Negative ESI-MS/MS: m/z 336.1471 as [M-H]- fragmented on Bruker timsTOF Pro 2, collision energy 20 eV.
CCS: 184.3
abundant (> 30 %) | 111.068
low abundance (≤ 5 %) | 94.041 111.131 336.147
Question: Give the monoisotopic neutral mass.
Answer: 337.1539
Question: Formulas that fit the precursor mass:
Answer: C12H24ClF4N3O (-0.1 ppm), C18H19N5O2 (+1.5 ppm), C18H27NOS2 (+2.9 ppm), C10H23N7O4S (+3.4 ppm); 38 CHNOPSFCl formulas within 10 ppm
Question: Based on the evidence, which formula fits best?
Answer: C18H19N5O2
Question: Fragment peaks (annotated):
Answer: 111.068 C4H7N4-, 94.041 C4H4N3-
Question: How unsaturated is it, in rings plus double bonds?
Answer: 12
Question: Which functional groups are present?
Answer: urea; benzene ring
Question: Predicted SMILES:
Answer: CC(NC(=O)NCc1ccc(Oc2ccccc2)cc1)c1nc[nH]n1
